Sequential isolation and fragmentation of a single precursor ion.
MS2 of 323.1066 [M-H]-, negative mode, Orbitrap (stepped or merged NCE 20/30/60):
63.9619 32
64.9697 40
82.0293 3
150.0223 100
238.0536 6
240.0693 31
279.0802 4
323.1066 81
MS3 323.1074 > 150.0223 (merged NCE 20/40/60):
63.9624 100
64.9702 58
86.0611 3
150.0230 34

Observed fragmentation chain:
C15H19N2O4S- -(C11H11NO)-> C4H8NO3S-
Formula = C15H20N2O4S
Smiles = Cc1ccc(S(=O)(=O)N2CCOCC2)cc1C(=O)NC1CC1
